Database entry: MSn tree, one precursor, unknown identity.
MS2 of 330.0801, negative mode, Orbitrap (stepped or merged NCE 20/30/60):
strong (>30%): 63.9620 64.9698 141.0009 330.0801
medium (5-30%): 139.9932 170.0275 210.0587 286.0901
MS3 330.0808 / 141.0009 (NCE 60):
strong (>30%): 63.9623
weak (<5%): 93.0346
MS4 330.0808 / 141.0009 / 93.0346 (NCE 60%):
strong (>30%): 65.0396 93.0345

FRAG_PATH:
C17H16NO4S-, minus C11H11NO2 gives C6H5O2S-, minus OS gives C6H5O-
Adduct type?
[M-H]-
Determine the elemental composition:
C17H17NO4S
Structure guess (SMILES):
CN(C1CCc2ccccc21)S(=O)(=O)c1ccc(C(=O)O)cc1
